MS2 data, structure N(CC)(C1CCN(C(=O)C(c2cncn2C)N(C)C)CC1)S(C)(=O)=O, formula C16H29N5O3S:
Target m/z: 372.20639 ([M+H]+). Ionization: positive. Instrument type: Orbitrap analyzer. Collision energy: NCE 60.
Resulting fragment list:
56.04935 : 35, 58.06498 : 95, 68.04930 : 40, 82.06493 : 69, 83.06017 : 43, 83.07272 : 45, 84.08056 : 63, 95.06018 : 100, 96.06800 : 20, 123.05511 : 85, 124.08671 : 28, 162.05820 : 40
